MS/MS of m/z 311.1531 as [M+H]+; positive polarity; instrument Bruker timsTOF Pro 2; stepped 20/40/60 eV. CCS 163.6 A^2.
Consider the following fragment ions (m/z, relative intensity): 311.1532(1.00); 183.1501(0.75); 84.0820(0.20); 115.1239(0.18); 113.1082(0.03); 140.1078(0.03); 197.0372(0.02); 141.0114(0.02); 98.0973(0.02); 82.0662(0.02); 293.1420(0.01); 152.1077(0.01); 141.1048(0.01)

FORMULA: C16H23ClN2O2
GROUPS: amide; secondary amine; benzene ring; pyrrolidine; aryl chloride
NAME: 4-(2-chlorophenoxy)-1-{3-[(methylamino)methyl]pyrrolidin-1-yl}butan-1-one
SMILES: CNCC1CCN(C(=O)CCCOc2ccccc2Cl)C1
